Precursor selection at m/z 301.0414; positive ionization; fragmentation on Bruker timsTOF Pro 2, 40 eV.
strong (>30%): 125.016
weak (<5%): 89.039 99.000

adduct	[M+H]+
formula	C12H13ClN2O3S
groups	methoxy, benzene ring, aryl chloride
smiles	c1(CS(=O)Cc2nc(COC)no2)ccccc1Cl
